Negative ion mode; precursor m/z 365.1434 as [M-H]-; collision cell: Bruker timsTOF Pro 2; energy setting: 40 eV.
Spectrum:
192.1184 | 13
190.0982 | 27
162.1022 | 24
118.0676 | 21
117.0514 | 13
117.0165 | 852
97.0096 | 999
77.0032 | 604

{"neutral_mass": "366.1503", "precursor_ion": "C17H19F2N4O3-", "formula": "C17H20F2N4O3", "smiles": "Cc1c(C2C(CNC(=O)c3ccc(C(F)F)o3)CC(=O)N2C)cnn1C"}
